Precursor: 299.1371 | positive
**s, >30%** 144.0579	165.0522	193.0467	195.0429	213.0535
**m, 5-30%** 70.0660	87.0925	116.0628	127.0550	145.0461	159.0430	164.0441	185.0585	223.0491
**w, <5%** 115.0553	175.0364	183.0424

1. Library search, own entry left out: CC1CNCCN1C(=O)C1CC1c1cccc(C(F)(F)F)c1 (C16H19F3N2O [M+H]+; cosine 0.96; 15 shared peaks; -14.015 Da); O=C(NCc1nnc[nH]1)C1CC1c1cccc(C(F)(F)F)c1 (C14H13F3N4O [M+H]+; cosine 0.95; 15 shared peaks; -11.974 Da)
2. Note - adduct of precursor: [M+H]+
3. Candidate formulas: C15H17F3N2O (+1.8 ppm), C12H27ClN2S2 (-2.0 ppm), C17H18N2O3 (-6.4 ppm); 33 CHNOPSFCl formulas within 10 ppm
4. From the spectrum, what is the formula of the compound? C15H17F3N2O
5. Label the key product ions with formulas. 195.0429 C11H6F3+; 193.0467 C11H7F2O+; 144.0579 C10H8O+
6. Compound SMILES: NC1CCN(C(=O)C2CC2c2cccc(C(F)(F)F)c2)C1
7. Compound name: 1-{2-[3-(trifluoromethyl)phenyl]cyclopropanecarbonyl}pyrrolidin-3-amine
8. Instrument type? Bruker timsTOF Pro 2
9. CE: 40 eV
10. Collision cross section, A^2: 170.2
